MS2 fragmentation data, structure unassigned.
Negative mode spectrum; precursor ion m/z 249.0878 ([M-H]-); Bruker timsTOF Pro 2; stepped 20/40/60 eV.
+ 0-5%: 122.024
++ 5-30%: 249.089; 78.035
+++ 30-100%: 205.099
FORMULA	C12H14N2O4
GROUPS	carboxylic acid; amide; pyridine
SMILES	CC1(NC(=O)c2ccnc(C(=O)O)c2)CCOC1
